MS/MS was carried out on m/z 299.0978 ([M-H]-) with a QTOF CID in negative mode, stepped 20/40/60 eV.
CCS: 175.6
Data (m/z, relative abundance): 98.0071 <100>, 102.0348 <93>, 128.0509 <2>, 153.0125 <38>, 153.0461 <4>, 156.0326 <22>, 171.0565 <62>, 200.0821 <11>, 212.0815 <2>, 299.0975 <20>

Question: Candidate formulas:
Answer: C11H19ClF2N2O3 (-0.5 ppm), C15H16N4OS (+2.0 ppm), C12H26ClO2PS (-9.6 ppm), C8H21N4O4PS (+9.9 ppm); 41 CHNOPSFCl formulas within 10 ppm
Question: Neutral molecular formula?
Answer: C15H16N4OS
Question: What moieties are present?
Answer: nitrile, urea, benzene ring, thiazole
Question: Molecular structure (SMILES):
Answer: Cc1csc(CNC(=O)NC(C)c2ccc(C#N)cc2)n1
